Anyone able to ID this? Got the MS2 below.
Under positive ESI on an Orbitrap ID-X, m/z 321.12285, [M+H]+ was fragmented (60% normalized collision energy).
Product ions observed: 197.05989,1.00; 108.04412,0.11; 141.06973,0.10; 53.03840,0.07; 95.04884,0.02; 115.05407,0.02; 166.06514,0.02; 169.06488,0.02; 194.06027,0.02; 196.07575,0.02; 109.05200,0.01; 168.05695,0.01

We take [M+H]+, so the intact neutral weighs 321.12285 - 1.0073 = 320.1156 Da.
Mass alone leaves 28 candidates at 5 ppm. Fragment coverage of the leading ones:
C9H14F2N8O3 -0.4 ppm, 100%
C13H17N6O2P +1.6 ppm, 100%
C19H16N2O3 -1.6 ppm, 100%
Candidate C19H16N2O3 preferred (-1.6 ppm, RDBE 13); candidates such as C9H14F2N8O3 achieve the same coverage only with more heteroatom kinds.
Taking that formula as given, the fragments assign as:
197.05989 C13H9O2+, loss of C6H8N2O
141.06973 C11H9+, loss of C8H8N2O3
108.04412 C6H6NO+, loss of C13H11NO2
53.03840 C4H5+, loss of C15H12N2O3
Candidate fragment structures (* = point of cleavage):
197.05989 *C(=O)c1ccccc1Oc1ccccc1
108.04412 *N=Cc1ccc(C)o1
In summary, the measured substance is Cc1ccc(C=NNC(=O)c2ccccc2Oc2ccccc2)o1, of composition C19H16N2O3.
Which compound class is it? Diphenylethers
